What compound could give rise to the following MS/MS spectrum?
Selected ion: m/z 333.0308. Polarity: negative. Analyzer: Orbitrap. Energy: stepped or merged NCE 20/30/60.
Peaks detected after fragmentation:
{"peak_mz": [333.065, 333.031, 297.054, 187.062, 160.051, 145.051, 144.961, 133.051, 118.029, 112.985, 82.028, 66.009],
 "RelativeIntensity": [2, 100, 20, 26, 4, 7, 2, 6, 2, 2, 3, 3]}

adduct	[M-H]-
formula	C15H12Cl2N4O
smiles	O=C1CCCC2=C1C(c1ccc(Cl)cc1Cl)n1ncnc1N2
